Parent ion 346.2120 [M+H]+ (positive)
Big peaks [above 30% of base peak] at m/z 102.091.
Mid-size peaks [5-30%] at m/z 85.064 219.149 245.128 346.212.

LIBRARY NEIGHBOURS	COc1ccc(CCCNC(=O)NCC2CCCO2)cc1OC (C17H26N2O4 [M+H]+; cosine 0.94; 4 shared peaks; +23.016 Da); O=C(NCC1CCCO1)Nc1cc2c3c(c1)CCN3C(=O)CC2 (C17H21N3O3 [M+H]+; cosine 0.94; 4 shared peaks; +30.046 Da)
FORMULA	C19H27N3O3
PRECURSOR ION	C19H28N3O3+
FRAGMENTS	245.128 C14H17N2O2+, 219.149 C13H19N2O+, 102.091 C5H12NO+
SMILES	CC(C)C(=O)N1CCCc2ccc(NC(=O)NCC3CCCO3)cc21
INSTRUMENT	Orbitrap ID-X
COLLISION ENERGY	NCE 20
